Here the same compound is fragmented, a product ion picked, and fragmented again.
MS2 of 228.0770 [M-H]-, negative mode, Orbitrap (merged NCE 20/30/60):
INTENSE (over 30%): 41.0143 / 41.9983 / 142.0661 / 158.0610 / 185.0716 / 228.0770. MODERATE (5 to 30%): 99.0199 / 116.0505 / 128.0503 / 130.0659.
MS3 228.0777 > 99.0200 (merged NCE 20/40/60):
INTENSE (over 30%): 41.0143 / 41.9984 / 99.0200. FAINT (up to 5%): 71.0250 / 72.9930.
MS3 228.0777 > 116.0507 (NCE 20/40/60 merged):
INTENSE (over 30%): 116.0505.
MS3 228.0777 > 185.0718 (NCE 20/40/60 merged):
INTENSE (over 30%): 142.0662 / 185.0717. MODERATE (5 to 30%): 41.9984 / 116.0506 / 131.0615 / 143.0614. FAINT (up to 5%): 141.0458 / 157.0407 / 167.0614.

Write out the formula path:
C12H10N3O2- -(C9H7N)-> C3H3N2O2-
C12H10N3O2- -(C4H4N2O2)-> C8H6N-
C12H10N3O2- -(CHNO)-> C11H9N2O-
formula	C12H11N3O2
class	Organoheterocyclic compounds > Indoles and derivatives > Indoles
smiles	NC1=NC(=O)C(Cc2c[nH]c3ccccc23)O1
name	(5R)-2-imino-5-(1H-indol-3-ylmethyl)-5H-1,3-oxazol-4-ol
